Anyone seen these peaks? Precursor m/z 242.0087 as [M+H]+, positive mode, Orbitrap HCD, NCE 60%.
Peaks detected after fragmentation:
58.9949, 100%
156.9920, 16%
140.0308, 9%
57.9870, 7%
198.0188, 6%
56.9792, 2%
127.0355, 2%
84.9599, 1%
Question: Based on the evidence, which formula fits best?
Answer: C10H5F2NO2S
Question: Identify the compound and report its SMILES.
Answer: O=C(O)c1cnc(-c2ccc(F)c(F)c2)s1
